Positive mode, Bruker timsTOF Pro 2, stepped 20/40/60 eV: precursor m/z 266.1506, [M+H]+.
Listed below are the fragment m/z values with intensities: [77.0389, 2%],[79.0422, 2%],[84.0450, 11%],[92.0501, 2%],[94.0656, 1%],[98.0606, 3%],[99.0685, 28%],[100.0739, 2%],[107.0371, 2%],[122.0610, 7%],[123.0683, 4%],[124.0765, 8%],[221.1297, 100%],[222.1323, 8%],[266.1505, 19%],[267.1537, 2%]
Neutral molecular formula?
C13H19N3O3
2D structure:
COc1cccc(CN2CCOC(C)C2C(N)=O)n1
